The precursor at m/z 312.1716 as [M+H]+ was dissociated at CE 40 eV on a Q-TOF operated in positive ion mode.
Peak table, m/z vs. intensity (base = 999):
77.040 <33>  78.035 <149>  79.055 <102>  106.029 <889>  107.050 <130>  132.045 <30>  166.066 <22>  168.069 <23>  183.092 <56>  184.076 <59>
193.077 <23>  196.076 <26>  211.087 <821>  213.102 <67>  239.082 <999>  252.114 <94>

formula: C18H21N3O2
name: N-{4-methyl-3-[methyl(propan-2-yl)carbamoyl]phenyl}pyridine-3-carboxamide
smiles: Cc1ccc(NC(=O)c2cccnc2)cc1C(=O)N(C)C(C)C
